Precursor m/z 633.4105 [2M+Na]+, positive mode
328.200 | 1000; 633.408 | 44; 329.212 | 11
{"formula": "C17H27N3O2", "instrument": "Bruker timsTOF Pro 2", "collision_energy": "20 eV", "ccs": "255.2"}
